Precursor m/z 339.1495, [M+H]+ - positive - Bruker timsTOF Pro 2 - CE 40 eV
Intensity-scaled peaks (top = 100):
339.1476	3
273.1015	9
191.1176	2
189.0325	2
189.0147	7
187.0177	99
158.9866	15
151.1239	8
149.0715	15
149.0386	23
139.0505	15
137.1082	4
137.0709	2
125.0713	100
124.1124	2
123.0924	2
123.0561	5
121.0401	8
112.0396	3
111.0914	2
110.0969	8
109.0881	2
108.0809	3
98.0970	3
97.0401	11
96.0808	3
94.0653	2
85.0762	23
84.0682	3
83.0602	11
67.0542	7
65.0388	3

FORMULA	C15H22N4O3S
FRAGMENTS	158.9866 C4H3N2O3S+; 125.0713 C6H9N2O+; 85.0762 C4H9N2+
GROUPS	tertiary amine; sulfonamide; piperazine; pyrazole
SMILES	O=S(=O)(c1cnn2c1OCCC2)N1CCN(C23CC(C2)C3)CC1
NAME	1-{bicyclo[1.1.1]pentan-1-yl}-4-{5H,6H,7H-pyrazolo[3,2-b][1,3]oxazine-3-sulfonyl}piperazine
